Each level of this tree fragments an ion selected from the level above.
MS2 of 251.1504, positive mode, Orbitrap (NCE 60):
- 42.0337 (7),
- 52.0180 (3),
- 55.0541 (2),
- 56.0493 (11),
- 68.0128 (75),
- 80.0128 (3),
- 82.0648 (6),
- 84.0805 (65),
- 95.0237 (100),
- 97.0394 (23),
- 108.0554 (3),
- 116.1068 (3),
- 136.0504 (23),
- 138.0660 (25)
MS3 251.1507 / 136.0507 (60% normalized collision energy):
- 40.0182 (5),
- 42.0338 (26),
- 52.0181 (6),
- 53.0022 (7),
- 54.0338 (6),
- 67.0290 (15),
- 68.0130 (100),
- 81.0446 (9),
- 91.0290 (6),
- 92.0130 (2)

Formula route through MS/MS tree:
C12H19N4O2+, minus C6H13NO gives C6H6N3O+
What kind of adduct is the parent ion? [M+H]+. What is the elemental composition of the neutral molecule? C12H18N4O2. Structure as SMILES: COC1CCCN(C(=O)c2cnc(C)nc2N)C1.
